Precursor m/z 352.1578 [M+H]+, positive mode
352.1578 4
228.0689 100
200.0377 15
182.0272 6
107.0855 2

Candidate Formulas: C18H25NO4S (+0.3 ppm), C21H22ClN3 (+0.8 ppm), C11H22F5N5S (-3.1 ppm), C10H25Cl2F2N7 (-3.2 ppm), C20H27Cl2N (-4.4 ppm); 26 CHNOPSFCl formulas within 5 ppm
Formula: C18H25NO4S
Fragments: 228.0689 C10H14NO3S+; 200.0377 C8H10NO3S+; 182.0272 C8H8NO2S+
Smiles: CCOC(=O)c1c(NC(=O)CCC2CCCC2)sc(C(C)=O)c1C
Instrument: Orbitrap ID-X
Collision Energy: NCE 30%
